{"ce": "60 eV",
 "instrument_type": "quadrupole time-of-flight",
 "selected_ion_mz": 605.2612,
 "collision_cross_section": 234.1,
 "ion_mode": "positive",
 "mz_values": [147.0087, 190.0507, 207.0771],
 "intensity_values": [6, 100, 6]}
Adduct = [2M+H]+
Formula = C16H18N2O4
Precursor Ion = C32H37N4O8+
Fragments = 207.0771 C10H11N2O3+, 190.0507 C10H8NO3+, 147.0087 C8H3O3+
Smiles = O=C1NCCOc2ccc(C(=O)N3CCC4(O)CC4C3)cc21
